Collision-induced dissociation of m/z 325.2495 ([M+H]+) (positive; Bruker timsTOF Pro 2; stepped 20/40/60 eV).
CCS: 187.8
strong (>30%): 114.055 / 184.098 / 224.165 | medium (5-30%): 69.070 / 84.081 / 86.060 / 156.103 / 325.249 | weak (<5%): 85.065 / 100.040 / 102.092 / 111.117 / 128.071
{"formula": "C18H32N2O3", "smiles": "CC(C1CCCCC1)N(C)C(=O)CCC(=O)N1CCC(O)CC1"}
